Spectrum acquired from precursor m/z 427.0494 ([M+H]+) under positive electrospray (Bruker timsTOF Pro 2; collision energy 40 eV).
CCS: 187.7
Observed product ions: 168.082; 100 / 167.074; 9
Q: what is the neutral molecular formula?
C19H14ClF3N2O2S
Top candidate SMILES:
O=S(=O)(NC(c1ccccc1)c1ccccn1)c1ccc(Cl)cc1C(F)(F)F
